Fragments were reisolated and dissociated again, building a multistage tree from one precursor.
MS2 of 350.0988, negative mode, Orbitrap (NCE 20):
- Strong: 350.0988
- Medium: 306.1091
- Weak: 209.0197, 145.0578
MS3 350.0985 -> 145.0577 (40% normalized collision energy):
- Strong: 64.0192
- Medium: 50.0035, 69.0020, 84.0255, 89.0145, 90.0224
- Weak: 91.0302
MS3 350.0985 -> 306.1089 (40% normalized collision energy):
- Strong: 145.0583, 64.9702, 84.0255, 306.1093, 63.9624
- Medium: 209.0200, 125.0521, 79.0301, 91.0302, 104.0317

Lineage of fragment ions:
C13H18F2N3O4S- -(C7H11NO4S)-> C6H7F2N2-
C13H18F2N3O4S- -(CO2)-> C12H18F2N3O2S-
Adduct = [M-H]-
Formula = C13H19F2N3O4S
Smiles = C1CCC(CC(=O)O)CN1S(=O)(=O)c1c(C(F)F)c(C)nn1C
